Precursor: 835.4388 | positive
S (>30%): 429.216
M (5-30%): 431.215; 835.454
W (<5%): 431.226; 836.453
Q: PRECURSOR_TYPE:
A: [2M+Na]+
Q: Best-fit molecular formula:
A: C25H30N2O3
Q: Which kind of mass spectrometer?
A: Bruker timsTOF Pro 2
Q: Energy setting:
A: 20 eV
Q: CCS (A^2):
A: 294.8
